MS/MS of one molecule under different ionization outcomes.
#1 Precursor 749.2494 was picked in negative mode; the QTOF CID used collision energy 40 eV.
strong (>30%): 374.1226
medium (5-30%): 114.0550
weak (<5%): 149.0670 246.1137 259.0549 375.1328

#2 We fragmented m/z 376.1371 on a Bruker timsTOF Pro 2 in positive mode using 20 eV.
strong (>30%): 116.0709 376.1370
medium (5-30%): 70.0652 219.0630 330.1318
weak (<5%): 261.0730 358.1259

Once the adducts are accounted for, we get 375.1283 from 749.2494 as [2M-H]-, 375.1298 from 376.1371 as [M+H]+.
What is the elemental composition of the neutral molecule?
C17H20F3NO5
Annotate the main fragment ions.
from the [M+H]+ precursor, 330.1318 C16H19F3NO3+, 219.0630 C10H10F3O2+, 116.0709 C5H10NO2+, 70.0652 C4H8N+
Enter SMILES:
COc1cc(CCC(=O)N2CCCC2C(=O)O)ccc1OCC(F)(F)F
